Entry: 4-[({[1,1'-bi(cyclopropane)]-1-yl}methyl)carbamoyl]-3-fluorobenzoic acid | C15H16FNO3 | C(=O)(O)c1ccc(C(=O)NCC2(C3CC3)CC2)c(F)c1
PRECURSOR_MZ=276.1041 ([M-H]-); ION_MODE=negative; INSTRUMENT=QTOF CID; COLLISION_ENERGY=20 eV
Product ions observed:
strong (>30%): 212.108 [C14H14NO-] 232.115 [C14H15FNO-] 276.105 [C15H15FNO3-]
medium (5-30%): 117.022 [C7H3NO-] 194.097 [C14H12N-]
CCS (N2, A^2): 174.0
